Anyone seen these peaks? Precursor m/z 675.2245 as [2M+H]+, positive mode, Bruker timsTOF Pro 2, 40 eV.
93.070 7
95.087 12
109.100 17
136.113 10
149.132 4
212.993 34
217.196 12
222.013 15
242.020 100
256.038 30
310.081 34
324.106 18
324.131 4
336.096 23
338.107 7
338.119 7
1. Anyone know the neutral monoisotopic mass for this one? 337.1072
2. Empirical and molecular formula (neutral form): C13H18F3N3O2S
3. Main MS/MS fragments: 242.020 C6H7F3N3O2S+, 109.100 C8H13+, 95.087 C7H11+
4. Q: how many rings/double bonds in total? 5
5. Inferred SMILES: N1(S(=O)(=O)c2cn(C)nc2C(F)(F)F)CC(C)(C)C1C1CC1
